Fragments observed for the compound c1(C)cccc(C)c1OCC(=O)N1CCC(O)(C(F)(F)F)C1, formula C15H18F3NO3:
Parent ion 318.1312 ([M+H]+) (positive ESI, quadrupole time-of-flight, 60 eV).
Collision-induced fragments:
|MZ|I [%]|
|:---|:---|
|180.064|70|
|168.064|31|
|150.054|23|
|138.053|43|
|128.071|26|
|107.050|34|
|105.071|74|
|103.055|28|
|91.055|55|
|86.061|100|
|79.055|44|
|77.039|35|
